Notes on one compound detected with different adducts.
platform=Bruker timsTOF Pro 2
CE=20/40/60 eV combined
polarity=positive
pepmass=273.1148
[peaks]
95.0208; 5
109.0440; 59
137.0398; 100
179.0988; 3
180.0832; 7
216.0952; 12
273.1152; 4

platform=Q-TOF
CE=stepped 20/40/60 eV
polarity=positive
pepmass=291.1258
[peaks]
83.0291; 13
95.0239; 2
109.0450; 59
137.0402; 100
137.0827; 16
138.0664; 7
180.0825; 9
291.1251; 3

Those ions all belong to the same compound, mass 290.1181 from 273.1148 as [M+H-H2O]+, 290.1185 from 291.1258 as [M+H]+.
{"formula": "C14H15FN4O2", "fragments": "from the [M+H-H2O]+ precursor, 180.0832 C10H11FNO+, 137.0398 C8H6FO+, 109.0440 C7H6F+", "smiles": "Cc1cc(F)ccc1C(=O)NCCNC(=O)c1ccn[nH]1", "name": "4-fluoro-2-methyl-N-{2-[(1H-pyrazol-5-yl)formamido]ethyl}benzamide"}
